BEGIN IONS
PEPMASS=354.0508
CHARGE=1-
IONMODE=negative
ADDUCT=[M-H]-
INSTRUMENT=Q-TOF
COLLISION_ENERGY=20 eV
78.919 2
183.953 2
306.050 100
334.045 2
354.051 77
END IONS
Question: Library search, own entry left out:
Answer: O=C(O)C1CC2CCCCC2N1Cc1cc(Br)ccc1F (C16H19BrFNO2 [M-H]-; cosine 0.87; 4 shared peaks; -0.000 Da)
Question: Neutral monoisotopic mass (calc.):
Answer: 355.0583
Question: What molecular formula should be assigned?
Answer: C16H19BrFNO2
Question: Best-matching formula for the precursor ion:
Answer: C16H18BrFNO2-
Question: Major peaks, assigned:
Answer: 306.050 C15H17BrNO-
Question: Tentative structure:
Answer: O=C(O)C1CC2CCCCC2N1Cc1ccc(Br)cc1F
